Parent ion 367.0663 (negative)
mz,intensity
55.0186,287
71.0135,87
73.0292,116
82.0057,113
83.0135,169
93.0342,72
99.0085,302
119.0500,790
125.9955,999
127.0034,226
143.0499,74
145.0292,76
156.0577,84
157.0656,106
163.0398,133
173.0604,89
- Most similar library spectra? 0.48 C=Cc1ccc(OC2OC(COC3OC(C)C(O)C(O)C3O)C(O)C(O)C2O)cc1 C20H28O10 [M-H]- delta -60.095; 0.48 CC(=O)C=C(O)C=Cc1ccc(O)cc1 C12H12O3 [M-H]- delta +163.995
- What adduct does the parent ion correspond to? [M-H]-
- Formula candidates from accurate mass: C11H17ClN4O8 (+0.2 ppm), C10H14F6N4O2S (-1.6 ppm), C16H16O10 (-2.1 ppm); 81 CHNOPSFCl formulas within 5 ppm
- Determine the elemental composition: C16H16O10
- Label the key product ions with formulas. 163.0398 C9H7O3-, 127.0034 C5H3O4-, 125.9955 C5H2O4-, 119.0500 C8H7O-, 99.0085 C4H3O3-, 83.0135 C4H3O2-, 73.0292 C3H5O2-, 55.0186 C3H3O-
- Chemotaxonomic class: Phenylpropanoids and polyketides > Cinnamic acids and derivatives > Hydroxycinnamic acids and derivatives
- Report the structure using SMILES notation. COC(=O)C(O)(CC(=O)O)C(OC(=O)C=Cc1ccc(O)cc1)C(=O)O
- Instrument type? Orbitrap ID-X
- Which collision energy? 60% (normalized)
